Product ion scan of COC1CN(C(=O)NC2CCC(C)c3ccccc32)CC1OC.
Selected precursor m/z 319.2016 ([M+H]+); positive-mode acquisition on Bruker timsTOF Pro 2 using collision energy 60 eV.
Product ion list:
68.0500 = 116 C4H6N+ / 70.0294 = 64 C3H4NO+ / 77.0392 = 45 C6H5+ / 91.0546 = 841 C7H7+ / 100.0397 = 169 C4H6NO2+ / 103.0546 = 109 C8H7+ / 105.0703 = 543 C8H9+ / 115.0545 = 471 C9H7+ / 116.0620 = 310 C9H8+ / 117.0702 = 999 C9H9+ / 127.0544 = 41 C10H7+ / 128.0622 = 162 C10H8+ / 129.0702 = 246 C10H9+ / 130.0782 = 448 C10H10+ / 143.0860 = 154 C11H11+ / 145.1016 = 570 C11H13+
